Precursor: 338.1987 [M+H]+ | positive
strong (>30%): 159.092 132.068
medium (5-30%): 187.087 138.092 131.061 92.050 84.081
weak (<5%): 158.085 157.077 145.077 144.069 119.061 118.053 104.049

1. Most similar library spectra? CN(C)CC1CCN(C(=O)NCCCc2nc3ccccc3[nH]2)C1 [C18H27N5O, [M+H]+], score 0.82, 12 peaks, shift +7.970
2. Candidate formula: C19H23N5O
3. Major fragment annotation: 187.087 C11H11N2O+, 159.092 C10H11N2+, 138.092 C8H12NO+, 132.068 C8H8N2+, 131.061 C8H7N2+, 119.061 C7H7N2+, 92.050 C6H6N+, 84.081 C5H10N+
4. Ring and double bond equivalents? 11
5. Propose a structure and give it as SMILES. O=C(CCCc1nc2ccccc2[nH]1)N1CCCC1Cn1cccn1
6. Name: 4-(1H-1,3-benzodiazol-2-yl)-1-{2-[(1H-pyrazol-1-yl)methyl]pyrrolidin-1-yl}butan-1-one
7. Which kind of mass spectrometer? Bruker timsTOF Pro 2
8. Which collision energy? 60 eV
9. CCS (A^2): 176.1
